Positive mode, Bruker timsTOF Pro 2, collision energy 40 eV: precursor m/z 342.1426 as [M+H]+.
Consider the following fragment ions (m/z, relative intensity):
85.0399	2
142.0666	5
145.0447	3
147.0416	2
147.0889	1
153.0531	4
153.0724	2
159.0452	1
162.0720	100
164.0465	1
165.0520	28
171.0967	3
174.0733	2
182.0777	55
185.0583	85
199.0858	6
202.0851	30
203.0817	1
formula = C16H18F3N3O2
smiles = O=C(NCC(=O)NC1CC1c1ccccc1C(F)(F)F)NC1CC1
